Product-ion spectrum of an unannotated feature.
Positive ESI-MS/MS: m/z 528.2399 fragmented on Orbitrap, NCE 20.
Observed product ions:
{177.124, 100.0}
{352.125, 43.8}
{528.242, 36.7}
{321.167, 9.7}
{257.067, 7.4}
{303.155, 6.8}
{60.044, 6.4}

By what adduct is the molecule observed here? [M+H]+. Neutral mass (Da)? 527.2326. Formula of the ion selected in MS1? C20H38N3O13+. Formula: C20H37N3O13. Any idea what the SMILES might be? CNC1CC(N)C(O)C(OC2OC(CO)C(O)C3OC4(OC(C(N)CO)C(O)C(O)C4O)OC23)C1O. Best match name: hygromycin b. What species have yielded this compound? Streptomyces hygroscopicus.
